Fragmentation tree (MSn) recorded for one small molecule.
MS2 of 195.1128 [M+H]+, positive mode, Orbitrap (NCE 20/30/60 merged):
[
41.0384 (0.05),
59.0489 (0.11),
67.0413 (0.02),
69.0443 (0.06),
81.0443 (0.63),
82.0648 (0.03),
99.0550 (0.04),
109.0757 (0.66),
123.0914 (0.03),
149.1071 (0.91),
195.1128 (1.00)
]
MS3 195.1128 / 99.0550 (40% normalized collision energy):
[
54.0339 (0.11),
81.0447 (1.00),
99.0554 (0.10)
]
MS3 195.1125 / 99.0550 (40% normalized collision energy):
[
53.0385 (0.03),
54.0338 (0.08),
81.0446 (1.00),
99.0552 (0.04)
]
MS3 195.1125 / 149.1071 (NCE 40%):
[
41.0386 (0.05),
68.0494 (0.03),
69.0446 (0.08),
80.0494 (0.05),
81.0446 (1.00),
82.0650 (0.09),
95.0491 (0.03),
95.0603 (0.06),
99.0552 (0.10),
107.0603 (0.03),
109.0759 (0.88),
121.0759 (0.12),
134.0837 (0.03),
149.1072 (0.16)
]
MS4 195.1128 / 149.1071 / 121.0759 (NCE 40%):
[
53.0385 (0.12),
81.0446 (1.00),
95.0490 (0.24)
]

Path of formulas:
C10H15N2O2+, minus CH2O2 gives C9H13N2+, minus C2H4 gives C7H9N2+
Chemical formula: C10H14N2O2
Assigned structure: CC(C)(C(=O)O)n1ccc(C2CC2)n1
